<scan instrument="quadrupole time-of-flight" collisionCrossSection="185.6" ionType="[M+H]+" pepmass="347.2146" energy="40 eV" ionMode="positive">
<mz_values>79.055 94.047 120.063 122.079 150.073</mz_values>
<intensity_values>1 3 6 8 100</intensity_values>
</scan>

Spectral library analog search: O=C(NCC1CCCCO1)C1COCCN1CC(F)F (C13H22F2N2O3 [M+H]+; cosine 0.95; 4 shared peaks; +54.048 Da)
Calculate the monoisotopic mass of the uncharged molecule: 346.2068
Candidate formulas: C17H28F2N2O3 (+1.5 ppm), C15H30F4N2S (+2.1 ppm), C13H27FN8S (+2.8 ppm), C17H28F6 (-6.3 ppm), C18H35O2PS (-6.4 ppm); 29 CHNOPSFCl formulas within 10 ppm
Molecular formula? C17H28F2N2O3
Formula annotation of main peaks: 150.073 C6H10F2NO+; 122.079 C5H10F2N+; 120.063 C5H8F2N+
Connectivity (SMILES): CCOC1CC(NC(=O)C2COCCN2CC(F)F)C12CCCC2
